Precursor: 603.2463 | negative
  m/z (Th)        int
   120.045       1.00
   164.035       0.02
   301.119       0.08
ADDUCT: [2M-H]-
FORMULA: C16H18N2O4
PRECURSOR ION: C32H35N4O8-
SMILES: C(C)c1noc(CC)c1CNC(=O)c1cccc(C(=O)O)c1
INSTRUMENT: Bruker timsTOF Pro 2
COLLISION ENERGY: 60 eV
CCS: 245.2
